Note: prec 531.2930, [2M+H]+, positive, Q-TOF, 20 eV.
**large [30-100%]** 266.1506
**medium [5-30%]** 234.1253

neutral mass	265.1426
precursor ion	C26H39N6O6+
formula	C13H19N3O3
rdbe	6
smiles	COC1(c2noc(CC3CCCC(=O)N3)n2)CCC1
